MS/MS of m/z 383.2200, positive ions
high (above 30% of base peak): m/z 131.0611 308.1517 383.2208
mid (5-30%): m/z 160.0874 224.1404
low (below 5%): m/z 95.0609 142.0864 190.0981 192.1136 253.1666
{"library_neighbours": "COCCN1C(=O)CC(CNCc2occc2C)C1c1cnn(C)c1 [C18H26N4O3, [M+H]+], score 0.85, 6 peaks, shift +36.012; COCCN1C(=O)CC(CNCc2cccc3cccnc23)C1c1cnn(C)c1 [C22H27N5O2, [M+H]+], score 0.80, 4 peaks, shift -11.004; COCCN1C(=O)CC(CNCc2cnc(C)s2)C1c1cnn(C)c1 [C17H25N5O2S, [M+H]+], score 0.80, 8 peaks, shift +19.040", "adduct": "[M+H]+", "formula": "C20H26N6O2", "fragments": "308.1517 C17H18N5O+; 224.1404 C11H18N3O2+; 131.0611 C8H7N2+", "smiles": "COCCN1C(=O)CC(CNCc2cccc3cn[nH]c23)C1c1cnn(C)c1", "instrument": "Bruker timsTOF Pro 2", "collision_energy": "20 eV", "ccs": "187.1"}
